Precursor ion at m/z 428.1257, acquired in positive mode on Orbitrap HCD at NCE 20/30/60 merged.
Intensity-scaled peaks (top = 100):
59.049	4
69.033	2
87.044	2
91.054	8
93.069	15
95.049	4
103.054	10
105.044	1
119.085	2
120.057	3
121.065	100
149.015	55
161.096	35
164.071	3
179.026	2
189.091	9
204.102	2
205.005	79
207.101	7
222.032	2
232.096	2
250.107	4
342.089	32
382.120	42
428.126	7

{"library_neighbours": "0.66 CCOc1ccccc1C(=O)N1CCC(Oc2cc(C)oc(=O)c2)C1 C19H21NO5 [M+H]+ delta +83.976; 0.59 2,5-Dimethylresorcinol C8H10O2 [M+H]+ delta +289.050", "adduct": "[M+H]+", "neutral_mass": "427.1187", "candidate_formulas": "C23H22ClNO5 (-0.5 ppm), C16H19ClFN7O4 (+3.1 ppm), C11H19F2N9O5S (-3.2 ppm); 111 CHNOPSFCl formulas within 5 ppm", "formula": "C23H22ClNO5", "rdbe": "13", "smiles": "O=C(O)C(C)(C)Oc1ccc(CCNC(=O)c2ccc(-c3ccc(Cl)cc3)o2)cc1"}
